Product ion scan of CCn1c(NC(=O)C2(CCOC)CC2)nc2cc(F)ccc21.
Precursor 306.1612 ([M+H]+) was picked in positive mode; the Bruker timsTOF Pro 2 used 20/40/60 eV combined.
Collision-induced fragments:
STRONG (above 30% of base peak): 274.136 [C15H17FN3O+] 306.162 [C16H21FN3O2+] | MEDIUM (5-30%): 85.066 [C5H9O+] 95.050 127.076 [C7H11O2+] 178.042 [C8H5FN3O+] 206.074 [C10H9FN3O+]
CCS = 169.5
